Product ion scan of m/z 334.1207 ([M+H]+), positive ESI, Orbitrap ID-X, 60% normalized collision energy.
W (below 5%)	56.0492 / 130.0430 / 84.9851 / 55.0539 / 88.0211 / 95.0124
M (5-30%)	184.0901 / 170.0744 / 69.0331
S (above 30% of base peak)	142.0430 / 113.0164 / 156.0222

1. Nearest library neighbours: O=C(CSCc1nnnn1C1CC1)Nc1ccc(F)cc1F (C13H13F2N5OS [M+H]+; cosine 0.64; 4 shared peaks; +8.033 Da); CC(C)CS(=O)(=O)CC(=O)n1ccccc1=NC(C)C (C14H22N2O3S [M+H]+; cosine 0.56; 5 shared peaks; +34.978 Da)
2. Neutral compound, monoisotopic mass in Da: 333.1147
3. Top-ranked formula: C16H19N3O3S
4. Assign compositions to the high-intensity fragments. 184.0901 C8H14N3S+, 170.0744 C7H12N3S+, 156.0222 C5H6N3OS+, 142.0430 C5H8N3S+, 113.0164 C4H5N2S+
5. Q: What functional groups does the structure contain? amide, benzene ring
6. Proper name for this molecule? N-(5-ethyl-1,3,4-thiadiazol-2-yl)-5-methyl-2-phenyl-1,3-dioxane-5-carboxamide
7. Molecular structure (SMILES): CCc1nnc(NC(=O)C2(C)COC(c3ccccc3)OC2)s1
